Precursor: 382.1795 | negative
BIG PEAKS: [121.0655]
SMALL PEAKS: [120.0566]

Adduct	[M+HCOO]-
Candidate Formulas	C17H24FN3O3 (+3.3 ppm), C15H26F3N3S (+4.0 ppm), C15H21F2N7 (-4.0 ppm), C17H24F5N (-4.7 ppm), C14H25F6NO (-8.1 ppm); 31 CHNOPSFCl formulas within 10 ppm
Formula	C17H24FN3O3
Name	(2S,4R)-1-({[2-(2,6-dimethylphenoxy)ethyl]carbamoyl}methyl)-4-fluoropyrrolidine-2-carboxamide
Smiles	Cc1cccc(C)c1OCCNC(=O)CN1CC(F)CC1C(N)=O
Instrument	Bruker timsTOF Pro 2
Collision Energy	60 eV
Ccs	201.1
